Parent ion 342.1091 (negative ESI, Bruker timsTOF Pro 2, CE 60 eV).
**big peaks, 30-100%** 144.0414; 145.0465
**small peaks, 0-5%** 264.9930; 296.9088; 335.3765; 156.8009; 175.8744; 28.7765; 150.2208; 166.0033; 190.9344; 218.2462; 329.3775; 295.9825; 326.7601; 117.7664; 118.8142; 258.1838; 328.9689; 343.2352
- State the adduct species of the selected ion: [M-H]-
- Formula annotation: C17H17N3O5
- Deduced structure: n1(CC)nc(C(=O)NC(C(=O)O)c2ccc3c(c2)CCO3)ccc1=O
